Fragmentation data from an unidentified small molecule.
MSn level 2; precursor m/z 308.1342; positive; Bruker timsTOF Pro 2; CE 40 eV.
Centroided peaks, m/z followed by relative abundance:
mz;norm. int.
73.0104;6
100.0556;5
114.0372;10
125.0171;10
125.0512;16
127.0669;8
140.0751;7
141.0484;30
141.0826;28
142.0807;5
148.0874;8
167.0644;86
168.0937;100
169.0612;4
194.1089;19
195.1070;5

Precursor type [M+H]+; M(neutral) = 308.1342 - 1.0073 = 307.1269 Da.
Taking C14H18FN5S from the 28 candidates at 10 ppm (+0.7 ppm error, RDBE 8).
Peak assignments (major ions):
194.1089 C10H13FN3+, loss of C4H6N2S
168.0937 C8H11FN3+, loss of C6H8N2S
167.0644 C8H11N2S+, loss of C6H8FN3
141.0484 C6H9N2S+, loss of C8H10FN3
125.0512 C6H6FN2+, loss of C8H13N3S
It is 5-fluoro-2,4-dimethyl-6-[4-(4-methyl-1,3-thiazol-2-yl)piperazin-1-yl]pyrimidine, C14H18FN5S; SMILES string Cc1csc(N2CCN(c3nc(C)nc(C)c3F)CC2)n1.
